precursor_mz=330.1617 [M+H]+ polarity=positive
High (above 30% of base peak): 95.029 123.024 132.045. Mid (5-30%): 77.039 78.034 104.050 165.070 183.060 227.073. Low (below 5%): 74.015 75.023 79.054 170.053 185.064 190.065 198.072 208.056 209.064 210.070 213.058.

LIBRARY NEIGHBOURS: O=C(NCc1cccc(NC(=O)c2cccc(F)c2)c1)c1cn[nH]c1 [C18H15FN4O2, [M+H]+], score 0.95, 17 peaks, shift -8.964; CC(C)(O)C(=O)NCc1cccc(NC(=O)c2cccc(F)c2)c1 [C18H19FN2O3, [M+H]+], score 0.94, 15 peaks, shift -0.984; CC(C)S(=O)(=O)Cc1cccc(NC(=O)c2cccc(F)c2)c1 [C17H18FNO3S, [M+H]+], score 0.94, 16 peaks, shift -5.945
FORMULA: C18H20FN3O2
SMILES: c1ccc(NC(=O)c2ccc(F)cc2)cc1CNC(=O)NC(C)C
INSTRUMENT: Bruker timsTOF Pro 2
COLLISION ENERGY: 60 eV
CCS: 179.3
